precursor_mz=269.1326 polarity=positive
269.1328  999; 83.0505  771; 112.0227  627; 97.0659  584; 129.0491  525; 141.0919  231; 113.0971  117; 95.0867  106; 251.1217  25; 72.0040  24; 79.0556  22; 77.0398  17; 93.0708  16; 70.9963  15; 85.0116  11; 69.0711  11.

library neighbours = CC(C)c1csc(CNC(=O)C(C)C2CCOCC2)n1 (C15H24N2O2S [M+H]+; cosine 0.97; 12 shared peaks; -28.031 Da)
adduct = [M+H]+
formula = C13H20N2O2S
precursor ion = C13H21N2O2S+
fragments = 141.0919 C8H13O2+, 129.0491 C5H9N2S+, 112.0227 C5H6NS+, 97.0659 C6H9O+, 83.0505 C5H7O+
name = N-[(4-methyl-1,3-thiazol-2-yl)methyl]-2-(oxan-4-yl)propanamide
smiles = C(=O)(NCc1nc(C)cs1)C(C)C1CCOCC1
instrument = Bruker timsTOF Pro 2
collision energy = stepped 20/40/60 eV
ccs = 161.8
